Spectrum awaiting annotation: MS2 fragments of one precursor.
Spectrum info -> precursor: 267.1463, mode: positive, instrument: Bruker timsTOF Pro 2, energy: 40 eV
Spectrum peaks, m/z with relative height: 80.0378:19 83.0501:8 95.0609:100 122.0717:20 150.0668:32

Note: [M+H]+ assumed; M = 267.1463 - 1.0073 = 266.1390 Da.
Candidate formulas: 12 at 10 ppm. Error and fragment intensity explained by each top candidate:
C12H18N4O3 +4.3 ppm, 100%
C10H15FN8 -5.1 ppm, 96%
C12H18F4N2 -6.0 ppm, 84%
Fragment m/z 83.0501 (C5H7O+) is derivable from C12H18N4O3 only; C10H15FN8 lacks the atoms for it.
Fragment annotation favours C12H18N4O3, with a +4.3 ppm error and RDBE of 6.
Main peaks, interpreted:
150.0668 C7H8N3O+, loss of C5H11NO2
122.0717 C6H8N3+, loss of C6H11NO3
83.0501 C5H7O+, loss of C7H12N4O2
80.0378 C4H4N2+, loss of C8H15N2O3
Which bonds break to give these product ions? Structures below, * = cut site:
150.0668 *C(=O)c1cnc(N(C)C)cn1
122.0717 *c1cnc(N(C)C)cn1
83.0501 *CC1(*)CCOC1
80.0378 *c1cnc(*)cn1
Correct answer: CN(C)c1cnc(C(=O)NCC2(O)CCOC2)cn1 with formula C12H18N4O3
